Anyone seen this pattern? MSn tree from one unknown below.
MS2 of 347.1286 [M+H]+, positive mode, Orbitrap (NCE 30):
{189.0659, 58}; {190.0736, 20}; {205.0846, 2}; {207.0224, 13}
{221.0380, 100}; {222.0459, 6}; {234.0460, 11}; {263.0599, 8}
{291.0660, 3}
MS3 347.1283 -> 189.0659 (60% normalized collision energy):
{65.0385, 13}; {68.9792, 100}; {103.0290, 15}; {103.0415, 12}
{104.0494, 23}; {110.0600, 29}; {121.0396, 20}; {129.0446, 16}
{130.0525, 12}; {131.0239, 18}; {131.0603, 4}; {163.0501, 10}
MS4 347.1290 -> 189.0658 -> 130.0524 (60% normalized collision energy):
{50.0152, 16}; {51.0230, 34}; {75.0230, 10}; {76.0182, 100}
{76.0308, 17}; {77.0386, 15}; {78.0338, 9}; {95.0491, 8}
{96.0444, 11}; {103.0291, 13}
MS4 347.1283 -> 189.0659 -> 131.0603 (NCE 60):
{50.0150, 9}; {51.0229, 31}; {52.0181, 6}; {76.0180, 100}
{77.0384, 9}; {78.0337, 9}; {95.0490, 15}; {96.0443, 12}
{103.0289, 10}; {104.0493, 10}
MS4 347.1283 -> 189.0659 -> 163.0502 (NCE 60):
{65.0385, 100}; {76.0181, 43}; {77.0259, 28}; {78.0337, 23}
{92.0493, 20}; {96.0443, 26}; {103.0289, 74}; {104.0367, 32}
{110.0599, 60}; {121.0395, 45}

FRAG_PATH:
C15H19N6O2S+ -(C5H10N4S)-> C10H9N2O2+ -(C2H3O2)-> C8H6N2+
C15H19N6O2S+ -(C5H10N4S)-> C10H9N2O2+ -(C2H2O2)-> C8H7N2+
C15H19N6O2S+ -(C5H10N4S)-> C10H9N2O2+ -(C2H2)-> C8H7N2O2+
1. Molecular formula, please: C15H18N6O2S
2. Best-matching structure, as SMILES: COC(=O)c1cccn2cc(CSc3nnnn3C(C)(C)C)nc12
